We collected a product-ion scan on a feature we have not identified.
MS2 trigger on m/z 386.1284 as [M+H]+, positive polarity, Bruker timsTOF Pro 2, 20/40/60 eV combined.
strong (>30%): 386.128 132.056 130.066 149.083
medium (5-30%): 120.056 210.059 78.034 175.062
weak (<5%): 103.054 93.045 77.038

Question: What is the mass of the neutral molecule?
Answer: 385.1209
Question: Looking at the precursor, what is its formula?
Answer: C18H20N5O3S+
Question: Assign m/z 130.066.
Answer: C9H8N+
Question: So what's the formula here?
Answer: C18H19N5O3S
Question: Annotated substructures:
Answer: amide; sulfonamide; benzene ring; pyridine
Question: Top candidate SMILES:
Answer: CS(=O)(=O)N1Cc2ccccc2CC1C(=O)NCc1nnc2ccccn12
